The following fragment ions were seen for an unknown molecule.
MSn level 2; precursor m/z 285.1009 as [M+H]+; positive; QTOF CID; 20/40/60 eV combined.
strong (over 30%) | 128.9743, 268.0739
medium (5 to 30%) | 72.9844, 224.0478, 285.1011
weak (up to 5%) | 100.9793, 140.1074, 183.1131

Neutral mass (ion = [M+H]+): 285.1009 - 1.0073 = 284.0936 Da.
formula_candidates=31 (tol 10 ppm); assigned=C13H17ClN2O3; error=+3.0 ppm; rdbe=6
Annotated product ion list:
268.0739 C13H15ClNO3+, loss of ammonia (H3N)
224.0478 C11H11ClNO2+, loss of C2H7NO
183.1131 C9H15N2O2+, loss of C4H3ClO
128.9743 C5H2ClO2+, loss of C8H16N2O
72.9844 C3H2Cl+, loss of C10H16N2O3
Substructure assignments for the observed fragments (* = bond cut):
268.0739 *C(=O)CCC1CCCN(C(=O)c2ccc(Cl)o2)C1
224.0478 *CC1CCCN(C(=O)c2ccc(Cl)o2)C1
183.1131 *C(=O)N1CCCC(CCC(N)=O)C1
128.9743 *C(=O)c1ccc(Cl)o1
Assigned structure NC(=O)CCC1CCCN(C(=O)c2ccc(Cl)o2)C1; molecular formula C13H17ClN2O3.
